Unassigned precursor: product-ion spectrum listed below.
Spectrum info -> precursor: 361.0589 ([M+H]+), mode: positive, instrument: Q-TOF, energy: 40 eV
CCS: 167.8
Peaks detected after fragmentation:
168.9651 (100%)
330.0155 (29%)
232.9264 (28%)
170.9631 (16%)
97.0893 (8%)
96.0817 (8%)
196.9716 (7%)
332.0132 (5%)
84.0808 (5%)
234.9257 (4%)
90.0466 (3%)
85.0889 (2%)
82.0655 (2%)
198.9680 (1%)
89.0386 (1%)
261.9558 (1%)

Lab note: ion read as [M+H]+, so M = 361.0589 - 1.0073 = 360.0516 Da.
Elemental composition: C14H21BrN2O2S, +2.5 ppm, RDBE 5.
The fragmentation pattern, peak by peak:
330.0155 C13H17BrNO2S+, loss of methylamine (CH5N)
232.9264 C7H6BrO2S+, loss of C7H16N2
168.9651 C7H6Br+, loss of C7H16N2O2S
97.0893 C6H11N+, loss of C8H11BrNO2S
96.0817 C6H10N+, loss of C8H12BrNO2S
84.0808 C5H10N+, loss of C9H12BrNO2S; tetrahydropyridinium (piperidine type)
Fragments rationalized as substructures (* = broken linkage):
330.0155 *CC1CCN(S(=O)(=O)c2cccc(C)c2Br)CC1
232.9264 *S(=O)(=O)c1cccc(C)c1Br
168.9651 *c1cccc(C)c1Br
97.0893 *CC1CCN(*)CC1
Structure: CNCC1CCN(S(=O)(=O)c2cccc(C)c2Br)CC1 (C14H21BrN2O2S).
